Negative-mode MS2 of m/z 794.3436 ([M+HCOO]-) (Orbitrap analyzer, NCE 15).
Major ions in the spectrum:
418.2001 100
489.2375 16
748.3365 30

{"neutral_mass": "749.3458", "formula": "C39H51N5O8S", "fragments": "748.3365 C39H50N5O8S-, 418.2001 C18H32N3O6S-", "neutral_losses": "CH2O2 (formic acid from the adduct) to 748.3365", "name": "DBCO-PEG4-Biotin", "smiles": "O=C(CCCCC1SCC2NC(=O)NC21)NCCOCCOCCOCCOCCC(=O)NCCC(=O)N1Cc2ccccc2C#Cc2ccccc21"}
